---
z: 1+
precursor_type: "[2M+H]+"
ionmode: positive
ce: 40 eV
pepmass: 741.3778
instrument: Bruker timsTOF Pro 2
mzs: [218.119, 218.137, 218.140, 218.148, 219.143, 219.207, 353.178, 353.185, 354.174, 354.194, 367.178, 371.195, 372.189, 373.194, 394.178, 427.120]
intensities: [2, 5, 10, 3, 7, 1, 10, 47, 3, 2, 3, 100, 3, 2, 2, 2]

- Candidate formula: C17H22N8O2
- Annotation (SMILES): C(=O)(NC1CCCC1NC(=O)c1cnc(NC)cn1)c1cnc(NC)cn1
